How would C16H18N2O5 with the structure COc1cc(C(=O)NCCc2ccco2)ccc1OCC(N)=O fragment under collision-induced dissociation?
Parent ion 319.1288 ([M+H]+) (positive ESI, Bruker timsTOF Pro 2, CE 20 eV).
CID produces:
+++ [>30%]: 95.0497 [C6H7O+]; 180.0662 [C9H10NO3+]; 208.0610 [C10H10NO4+]; 225.0876 [C10H13N2O4+]
++ [5-30%]: 137.0596 [C8H9O2+]; 151.0395 [C8H7O3+]; 168.0660 [C8H10NO3+]; 319.1294 [C16H19N2O5+]
+ [<5%]: 148.0393 [C8H6NO2+]; 182.0818 [C9H12NO3+]; 245.0827 [C14H13O4+]
